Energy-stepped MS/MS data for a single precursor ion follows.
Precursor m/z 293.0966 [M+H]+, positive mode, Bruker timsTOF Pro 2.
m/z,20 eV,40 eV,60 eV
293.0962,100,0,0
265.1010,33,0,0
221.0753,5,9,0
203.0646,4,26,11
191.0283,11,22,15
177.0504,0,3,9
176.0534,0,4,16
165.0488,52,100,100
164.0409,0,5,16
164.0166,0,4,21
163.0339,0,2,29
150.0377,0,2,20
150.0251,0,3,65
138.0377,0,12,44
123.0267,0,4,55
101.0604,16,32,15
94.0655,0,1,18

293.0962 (C14H17N2O3S+) dominates at low energy and 165.0488 (C8H9N2S+) at high energy.
Q: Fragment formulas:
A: 265.1010 C13H17N2O2S+, 203.0646 C11H11N2S+, 191.0283 C9H7N2OS+, 165.0488 C8H9N2S+, 164.0409 C8H8N2S+, 163.0339 C8H7N2S+, 150.0377 C8H8NS+, 150.0251 C7H6N2S+
Q: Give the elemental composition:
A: C14H16N2O3S
Q: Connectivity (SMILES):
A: Cc1ccc2nc(NC(=O)C3OCCOC3C)sc2c1
